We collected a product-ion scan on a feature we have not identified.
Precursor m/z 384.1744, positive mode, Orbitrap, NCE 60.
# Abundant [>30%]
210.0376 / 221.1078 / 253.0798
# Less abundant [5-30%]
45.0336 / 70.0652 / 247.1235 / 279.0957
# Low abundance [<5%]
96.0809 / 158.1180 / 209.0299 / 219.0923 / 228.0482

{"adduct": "[M+H]+", "formula": "C21H25N3O2S", "groups": "alcohol; tertiary amine; benzene ring; piperazine", "smiles": "OCCOCCN1CCN(C2=Nc3ccccc3Sc3ccccc32)CC1", "name": "quetiapine"}
